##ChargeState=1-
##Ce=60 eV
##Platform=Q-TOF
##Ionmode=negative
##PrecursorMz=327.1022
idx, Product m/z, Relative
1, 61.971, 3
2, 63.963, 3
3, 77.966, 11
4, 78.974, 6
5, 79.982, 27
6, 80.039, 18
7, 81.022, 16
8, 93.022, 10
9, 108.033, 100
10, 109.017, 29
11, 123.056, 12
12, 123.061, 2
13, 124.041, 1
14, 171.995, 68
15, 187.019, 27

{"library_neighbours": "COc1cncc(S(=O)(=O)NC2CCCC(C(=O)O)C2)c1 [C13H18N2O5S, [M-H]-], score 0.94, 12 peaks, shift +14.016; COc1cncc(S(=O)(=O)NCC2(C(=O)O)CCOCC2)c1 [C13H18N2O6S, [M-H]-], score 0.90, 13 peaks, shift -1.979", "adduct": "[M-H]-", "candidate_formulas": "C14H20N2O5S (+0.6 ppm), C9H18ClF5N4O (+1.7 ppm), C17H19F3OS (-4.2 ppm); 70 CHNOPSFCl formulas within 10 ppm", "formula": "C14H20N2O5S", "fragments": "171.995 C5H4N2O3S-; 93.022 C5H3NO-; 81.022 C4H3NO-; 79.982 H2NO2S-; 78.974 HNO2S-; 77.966 NO2S-; 61.971 NOS-", "smiles": "C1CCCCC1(CC(=O)O)NS(=O)(=O)c1cncc(OC)c1"}
